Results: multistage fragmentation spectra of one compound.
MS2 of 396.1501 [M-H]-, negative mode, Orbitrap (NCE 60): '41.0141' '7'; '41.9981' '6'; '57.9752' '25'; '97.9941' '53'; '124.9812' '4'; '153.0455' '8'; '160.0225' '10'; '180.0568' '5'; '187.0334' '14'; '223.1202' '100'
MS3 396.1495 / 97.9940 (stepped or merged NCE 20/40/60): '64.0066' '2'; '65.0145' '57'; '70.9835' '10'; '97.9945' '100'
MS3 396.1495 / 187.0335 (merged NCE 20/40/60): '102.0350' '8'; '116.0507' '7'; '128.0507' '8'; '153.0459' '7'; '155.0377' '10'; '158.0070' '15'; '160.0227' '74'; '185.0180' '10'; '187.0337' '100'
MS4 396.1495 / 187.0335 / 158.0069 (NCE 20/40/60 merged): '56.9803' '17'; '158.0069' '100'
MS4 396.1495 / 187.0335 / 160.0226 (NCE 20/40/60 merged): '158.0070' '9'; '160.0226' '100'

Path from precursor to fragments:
C20H22N5O2S-, minus C17H20N3O2 gives C3H2N2S-
C20H22N5O2S-, minus C10H15N3O2 gives C10H7N2S-, minus CH3N gives C9H4NS-
C20H22N5O2S-, minus C10H15N3O2 gives C10H7N2S-, minus CHN gives C9H6NS-
FORMULA: C20H23N5O2S
SMILES: CN(C)C(=O)N1CCC(C(=O)Nc2ncc(Cc3ccc(C#N)cc3)s2)CC1
